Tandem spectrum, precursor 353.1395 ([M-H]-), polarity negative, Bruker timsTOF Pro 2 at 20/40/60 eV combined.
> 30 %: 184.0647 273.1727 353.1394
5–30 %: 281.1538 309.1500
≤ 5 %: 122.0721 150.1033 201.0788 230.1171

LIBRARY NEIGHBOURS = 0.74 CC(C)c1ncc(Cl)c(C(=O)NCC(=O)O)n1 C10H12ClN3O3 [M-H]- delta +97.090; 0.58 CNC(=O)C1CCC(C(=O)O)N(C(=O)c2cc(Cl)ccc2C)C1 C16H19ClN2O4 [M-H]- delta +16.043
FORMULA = C16H23ClN4O3
PRECURSOR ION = C16H22ClN4O3-
FRAGMENTS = 309.1500 C15H22ClN4O-; 281.1538 C14H22ClN4-; 273.1727 C15H21N4O-; 184.0647 C8H11ClN3-; 122.0721 C6H8N3-
NEUTRAL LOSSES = CO2 (carbon dioxide) to 309.1500
GROUPS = carboxylic acid, amide, pyrimidine, aryl chloride
SMILES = C1CCCC(NC(=O)c2nc(N(CC)CC)ncc2Cl)(C(=O)O)C1
